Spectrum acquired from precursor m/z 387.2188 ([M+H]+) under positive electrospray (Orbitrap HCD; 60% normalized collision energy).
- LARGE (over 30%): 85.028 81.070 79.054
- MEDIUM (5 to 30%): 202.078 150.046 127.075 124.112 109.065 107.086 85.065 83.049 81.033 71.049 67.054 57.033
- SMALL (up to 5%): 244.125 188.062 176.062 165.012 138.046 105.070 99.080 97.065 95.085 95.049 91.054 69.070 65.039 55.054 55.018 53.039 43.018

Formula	C21H27FN4O2
Smiles	C1CC(C2(NC(=O)CCC3CCCO3)CC2)CCN1c1ncc(C#N)cc1F
